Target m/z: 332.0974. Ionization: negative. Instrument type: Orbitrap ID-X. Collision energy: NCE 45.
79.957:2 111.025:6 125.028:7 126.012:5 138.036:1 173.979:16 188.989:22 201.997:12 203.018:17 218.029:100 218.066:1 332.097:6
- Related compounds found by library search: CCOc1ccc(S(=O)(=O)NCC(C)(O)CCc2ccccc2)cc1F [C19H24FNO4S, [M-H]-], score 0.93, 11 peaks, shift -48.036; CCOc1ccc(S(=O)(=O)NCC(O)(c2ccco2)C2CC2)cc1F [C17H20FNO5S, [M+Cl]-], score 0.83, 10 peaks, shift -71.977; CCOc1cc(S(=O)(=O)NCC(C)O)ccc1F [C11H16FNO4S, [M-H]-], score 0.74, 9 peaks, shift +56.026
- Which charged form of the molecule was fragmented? [M-H]-
- Neutral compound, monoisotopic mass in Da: 333.1046
- Elemental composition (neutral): C14H20FNO5S
- Fragmentation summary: 218.029 C8H9FNO3S-; 111.025 C6H4FO-
- Assigned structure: CCOc1ccc(S(=O)(=O)NCC2(O)CCOCC2)cc1F
